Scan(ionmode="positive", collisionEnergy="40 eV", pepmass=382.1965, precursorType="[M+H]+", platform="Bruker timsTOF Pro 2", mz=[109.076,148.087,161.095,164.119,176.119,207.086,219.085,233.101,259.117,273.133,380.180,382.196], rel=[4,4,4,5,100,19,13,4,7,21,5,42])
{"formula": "C17H22F3N7", "smiles": "CN(C)c1cc(C(F)(F)F)nc(N2CCCC(c3n[nH]c(C4CC4)n3)C2)n1"}
